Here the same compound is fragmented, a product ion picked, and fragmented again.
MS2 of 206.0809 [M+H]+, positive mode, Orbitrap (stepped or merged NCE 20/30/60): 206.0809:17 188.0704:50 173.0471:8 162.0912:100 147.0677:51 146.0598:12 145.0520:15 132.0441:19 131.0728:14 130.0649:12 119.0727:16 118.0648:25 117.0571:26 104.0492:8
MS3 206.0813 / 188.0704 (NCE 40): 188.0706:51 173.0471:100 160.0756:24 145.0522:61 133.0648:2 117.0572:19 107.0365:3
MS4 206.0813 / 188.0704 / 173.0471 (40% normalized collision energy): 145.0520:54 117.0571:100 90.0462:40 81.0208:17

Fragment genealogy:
C11H12NO3+, minus H2O gives C11H10NO2+, minus CH3 gives C10H7NO2+
Formula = C11H11NO3
Smiles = COc1ccc2[nH]c(C)c(C(=O)O)c2c1
